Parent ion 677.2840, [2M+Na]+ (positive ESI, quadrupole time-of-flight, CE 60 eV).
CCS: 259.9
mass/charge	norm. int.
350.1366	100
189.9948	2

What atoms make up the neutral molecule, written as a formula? C19H21NO4
What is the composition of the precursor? C38H42N2NaO8+
